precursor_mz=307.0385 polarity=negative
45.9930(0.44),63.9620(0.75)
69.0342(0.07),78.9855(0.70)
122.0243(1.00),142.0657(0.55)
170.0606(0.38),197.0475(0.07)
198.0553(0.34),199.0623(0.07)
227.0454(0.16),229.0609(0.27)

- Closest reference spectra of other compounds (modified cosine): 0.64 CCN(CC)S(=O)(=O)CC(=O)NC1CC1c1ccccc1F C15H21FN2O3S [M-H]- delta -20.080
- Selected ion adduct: [M-H]-
- Possible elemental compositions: C11H9ClF4N4 (+1.9 ppm), C16H9ClN4O (-2.3 ppm), C13H12N2O5S (-3.0 ppm); 41 CHNOPSFCl formulas within 5 ppm
- Best-fit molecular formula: C13H12N2O5S
- Label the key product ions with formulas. 229.0609 C12H9N2O3-; 227.0454 C12H7N2O3-; 198.0553 C12H8NO2-; 170.0606 C11H8NO-; 122.0243 C6H4NO2-; 78.9855 CH3O2S-; 63.9620 O2S-; 45.9930 NO2-
- Name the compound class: Diphenylethers
- Which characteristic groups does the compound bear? aniline nitrogen, nitro, sulfonamide, benzene ring
- Canonical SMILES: CS(=O)(=O)Nc1ccc([N+](=O)[O-])cc1Oc1ccccc1
- Name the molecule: nimesulide
- Instrument: Orbitrap ID-X
- Collision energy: NCE 60%
